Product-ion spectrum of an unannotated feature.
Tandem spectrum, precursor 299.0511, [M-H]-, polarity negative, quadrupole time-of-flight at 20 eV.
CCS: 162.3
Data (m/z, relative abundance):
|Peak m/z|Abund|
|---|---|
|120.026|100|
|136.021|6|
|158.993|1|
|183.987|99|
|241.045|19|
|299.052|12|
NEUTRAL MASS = 300.0580
PRECURSOR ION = C12H12FN2O4S-
FRAGMENTS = 241.045 C10H10FN2O2S-, 183.987 C7H3FNO2S-, 120.026 C7H3FN-
FORMULA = C12H13FN2O4S
RDBE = 7
GROUPS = carboxylic acid; nitrile; sulfonamide; benzene ring; aryl fluoride
SMILES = CCCN(CC(=O)O)S(=O)(=O)c1ccc(F)cc1C#N
NAME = 2-(N-propyl-2-cyano-4-fluorobenzenesulfonamido)acetic acid
